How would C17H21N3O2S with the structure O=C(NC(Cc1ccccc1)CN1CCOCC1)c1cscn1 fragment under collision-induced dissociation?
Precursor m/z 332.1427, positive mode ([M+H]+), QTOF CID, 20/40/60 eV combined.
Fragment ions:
m=83.9905 i=0.07; m=91.0547 i=0.71; m=100.0761 i=0.06; m=105.0703 i=0.07; m=111.0016 i=0.26; m=111.9857 i=0.53; m=115.0547 i=0.17; m=117.0705 i=0.62; m=129.0123 i=0.05; m=245.0749 i=0.78; m=247.0728 i=0.05; m=332.1434 i=1.00
Collision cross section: 178.7
